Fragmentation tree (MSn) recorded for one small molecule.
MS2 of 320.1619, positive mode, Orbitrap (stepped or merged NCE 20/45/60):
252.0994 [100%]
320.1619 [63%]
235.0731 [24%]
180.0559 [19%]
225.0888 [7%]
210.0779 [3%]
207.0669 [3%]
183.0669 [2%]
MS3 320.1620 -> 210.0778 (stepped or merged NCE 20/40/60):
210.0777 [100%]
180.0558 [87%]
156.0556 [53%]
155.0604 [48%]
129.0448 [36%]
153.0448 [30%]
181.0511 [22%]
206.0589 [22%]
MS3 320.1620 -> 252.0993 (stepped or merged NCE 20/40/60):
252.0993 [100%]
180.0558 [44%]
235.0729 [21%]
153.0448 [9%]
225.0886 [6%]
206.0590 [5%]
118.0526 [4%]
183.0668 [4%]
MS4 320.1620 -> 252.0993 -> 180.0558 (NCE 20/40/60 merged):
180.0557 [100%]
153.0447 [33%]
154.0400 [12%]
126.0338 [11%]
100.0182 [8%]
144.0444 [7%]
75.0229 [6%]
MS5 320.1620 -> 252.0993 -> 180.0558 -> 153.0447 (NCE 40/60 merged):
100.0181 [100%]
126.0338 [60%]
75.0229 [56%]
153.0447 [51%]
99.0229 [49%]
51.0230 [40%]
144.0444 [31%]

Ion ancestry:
C17H18N7+ -(C5H8)-> C12H10N7+
Adduct: [M+H]+
Formula: C17H17N7
Class: Organoheterocyclic compounds > Pyridines and derivatives > Pyrazolylpyridines
Smiles: Nc1ncnc2c1c(-c1cnc3[nH]ccc3c1)nn2C1CCCC1
